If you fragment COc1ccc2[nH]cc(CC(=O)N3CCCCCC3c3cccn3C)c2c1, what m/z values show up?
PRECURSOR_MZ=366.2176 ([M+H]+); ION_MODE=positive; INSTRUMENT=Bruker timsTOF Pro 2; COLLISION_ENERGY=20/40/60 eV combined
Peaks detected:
|| peak || m/z || norm. int. ||
|| 1 || 81.0701 || 42 ||
|| 2 || 84.0812 || 59 ||
|| 3 || 94.0656 || 209 ||
|| 4 || 98.0969 || 223 ||
|| 5 || 108.0813 || 155 ||
|| 6 || 117.0578 || 104 ||
|| 7 || 120.0812 || 39 ||
|| 8 || 134.0966 || 33 ||
|| 9 || 145.0529 || 256 ||
|| 10 || 160.0763 || 894 ||
|| 11 || 162.1284 || 999 ||
|| 12 || 271.1440 || 25 ||
|| 13 || 285.1601 || 158 ||
|| 14 || 366.2177 || 90 ||
Collision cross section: 180.7
